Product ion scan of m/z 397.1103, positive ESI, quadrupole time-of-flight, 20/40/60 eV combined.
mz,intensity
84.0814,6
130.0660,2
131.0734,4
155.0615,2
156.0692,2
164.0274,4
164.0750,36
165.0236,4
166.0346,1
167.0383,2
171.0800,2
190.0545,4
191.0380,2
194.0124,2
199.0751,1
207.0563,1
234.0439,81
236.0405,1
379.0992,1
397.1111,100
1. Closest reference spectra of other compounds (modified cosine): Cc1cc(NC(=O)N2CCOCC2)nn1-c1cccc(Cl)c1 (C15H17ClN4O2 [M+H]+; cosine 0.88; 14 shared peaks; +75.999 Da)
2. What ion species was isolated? [M+H]+
3. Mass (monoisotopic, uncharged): 396.1023
4. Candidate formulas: C14H24N2O7S2 (+1.3 ppm), C17H21ClN4O3S (+1.9 ppm), C15H17FN6O4S (+3.6 ppm); 199 CHNOPSFCl formulas within 10 ppm
5. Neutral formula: C17H21ClN4O3S
6. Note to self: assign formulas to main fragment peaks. 234.0439 C11H9ClN3O+; 190.0545 C7H12NO3S+; 164.0750 C6H14NO2S+; 84.0814 C5H10N+
7. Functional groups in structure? sulfone, urea, benzene ring, pyrrolidine, pyrazole, aryl chloride
8. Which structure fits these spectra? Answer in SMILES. Cc1cc(NC(=O)N2CCC(CS(C)(=O)=O)C2)nn1-c1cccc(Cl)c1
